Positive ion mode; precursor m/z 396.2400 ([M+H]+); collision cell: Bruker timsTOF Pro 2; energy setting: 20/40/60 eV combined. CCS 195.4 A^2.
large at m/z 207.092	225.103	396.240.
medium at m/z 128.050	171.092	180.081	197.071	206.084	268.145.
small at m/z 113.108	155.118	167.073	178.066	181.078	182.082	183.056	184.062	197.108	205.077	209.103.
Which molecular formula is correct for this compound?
C22H29N5O2
Give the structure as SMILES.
CC(=O)N1CCN(CCNC(=O)c2cc3ccccc3nc2N2CCCC2)CC1
